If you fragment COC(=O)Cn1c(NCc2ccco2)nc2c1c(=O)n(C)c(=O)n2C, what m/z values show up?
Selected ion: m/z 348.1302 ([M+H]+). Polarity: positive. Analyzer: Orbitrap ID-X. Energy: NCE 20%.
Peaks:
81.0333 47 C5H5O+
220.0829 11 C9H10N5O2+
238.0934 8 C9H12N5O3+
248.0778 10 C10H10N5O3+
267.0963 12
280.1041 100 C11H14N5O4+
288.1094 9 C13H14N5O3+
348.1298 46 C15H18N5O5+
